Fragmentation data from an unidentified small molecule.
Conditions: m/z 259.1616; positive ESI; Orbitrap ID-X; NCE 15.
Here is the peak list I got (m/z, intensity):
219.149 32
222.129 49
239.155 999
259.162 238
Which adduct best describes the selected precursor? [M+H]+
Based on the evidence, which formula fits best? C13H20F2N2O
Which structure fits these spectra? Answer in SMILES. CC(F)(F)C1(C(=O)N2CC3CCCC3(N)C2)CC1
